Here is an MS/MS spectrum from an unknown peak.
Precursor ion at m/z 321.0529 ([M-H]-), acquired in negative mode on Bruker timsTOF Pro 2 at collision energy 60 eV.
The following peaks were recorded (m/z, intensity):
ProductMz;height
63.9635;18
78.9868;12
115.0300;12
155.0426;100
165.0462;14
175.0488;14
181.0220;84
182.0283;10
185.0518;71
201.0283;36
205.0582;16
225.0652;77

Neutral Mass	322.0599
Formula	C12H13F3N2O3S
Smiles	CS(=O)(=O)Nc1ccc(C(F)(F)F)cc1NC(=O)C1CC1
